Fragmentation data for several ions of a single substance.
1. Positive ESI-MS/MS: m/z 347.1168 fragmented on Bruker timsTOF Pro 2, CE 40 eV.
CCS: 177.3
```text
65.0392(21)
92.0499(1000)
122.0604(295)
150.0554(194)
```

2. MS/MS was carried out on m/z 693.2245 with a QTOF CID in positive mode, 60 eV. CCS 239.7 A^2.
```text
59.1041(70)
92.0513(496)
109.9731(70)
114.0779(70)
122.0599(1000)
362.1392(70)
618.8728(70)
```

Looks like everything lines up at 346.1095 from 347.1168 as [M+H]+; 346.1086 from 693.2245 as [2M+H]+ neutral.
Q: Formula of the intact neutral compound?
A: C18H19ClN2O3
Q: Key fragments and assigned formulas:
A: from the [M+H]+ precursor, 150.0554 C8H8NO2+; 122.0604 C7H8NO+; 92.0499 C6H6N+
Q: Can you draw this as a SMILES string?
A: COc1cc(C)cnc1C(=O)N1CCC(Oc2ccccc2Cl)C1
